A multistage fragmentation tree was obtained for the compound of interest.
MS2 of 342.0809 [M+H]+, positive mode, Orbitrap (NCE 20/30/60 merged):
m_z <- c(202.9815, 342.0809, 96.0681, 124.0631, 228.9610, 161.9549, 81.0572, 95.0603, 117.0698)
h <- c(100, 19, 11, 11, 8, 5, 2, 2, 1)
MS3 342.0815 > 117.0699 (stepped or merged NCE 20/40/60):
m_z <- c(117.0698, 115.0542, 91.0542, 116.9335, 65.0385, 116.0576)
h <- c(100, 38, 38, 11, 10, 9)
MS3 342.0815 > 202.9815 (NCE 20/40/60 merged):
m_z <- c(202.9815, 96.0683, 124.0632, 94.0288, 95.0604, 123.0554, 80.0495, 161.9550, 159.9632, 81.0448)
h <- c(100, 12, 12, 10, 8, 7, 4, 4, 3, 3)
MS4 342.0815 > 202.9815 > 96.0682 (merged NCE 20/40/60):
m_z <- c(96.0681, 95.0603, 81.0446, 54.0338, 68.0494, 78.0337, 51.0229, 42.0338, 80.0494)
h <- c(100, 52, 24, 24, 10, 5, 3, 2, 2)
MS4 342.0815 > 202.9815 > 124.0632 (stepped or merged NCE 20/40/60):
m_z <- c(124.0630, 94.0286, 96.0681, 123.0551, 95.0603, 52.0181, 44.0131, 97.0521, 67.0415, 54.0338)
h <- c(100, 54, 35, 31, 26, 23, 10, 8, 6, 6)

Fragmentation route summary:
C14H21BrN3O2+ -(C8H13NO)-> C6H8BrN2O+ -(CBrO)-> C5H8N2+
C14H21BrN3O2+ -(C8H13NO)-> C6H8BrN2O+ -(Br)-> C6H8N2O+
- Based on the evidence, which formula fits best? C14H20BrN3O2
- Predicted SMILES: CC(C)C1(CNC(=O)Nc2cc(=O)n(C)cc2Br)CC1
